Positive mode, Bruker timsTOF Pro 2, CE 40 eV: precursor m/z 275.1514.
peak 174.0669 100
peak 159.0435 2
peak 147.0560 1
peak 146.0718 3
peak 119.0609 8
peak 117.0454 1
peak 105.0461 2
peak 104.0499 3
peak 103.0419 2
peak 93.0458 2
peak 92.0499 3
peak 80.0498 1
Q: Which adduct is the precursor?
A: [M+H]+
Q: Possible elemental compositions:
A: C12H23N2O3P (-1.8 ppm), C14H18N4O2 (+4.2 ppm), C9H18F4N4O (+8.9 ppm), C13H22O6 (+9.1 ppm); 15 CHNOPSFCl formulas within 10 ppm
Q: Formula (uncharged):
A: C14H18N4O2
Q: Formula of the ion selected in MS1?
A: C14H19N4O2+
Q: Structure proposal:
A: Cn1ncc(C(=O)NCC2CCOC2)c1-n1cccc1
